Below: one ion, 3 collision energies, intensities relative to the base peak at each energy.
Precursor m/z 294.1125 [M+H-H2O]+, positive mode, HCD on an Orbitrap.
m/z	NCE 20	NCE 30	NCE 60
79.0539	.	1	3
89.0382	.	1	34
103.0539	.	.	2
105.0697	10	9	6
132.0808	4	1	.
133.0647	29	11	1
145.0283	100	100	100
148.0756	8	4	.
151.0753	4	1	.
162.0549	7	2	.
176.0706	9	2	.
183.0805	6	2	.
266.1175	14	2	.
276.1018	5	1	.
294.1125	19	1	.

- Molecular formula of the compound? C18H17NO4
- Molecular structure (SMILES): O=C(NCC(O)(c1ccco1)C1CC1)c1cc2ccccc2o1
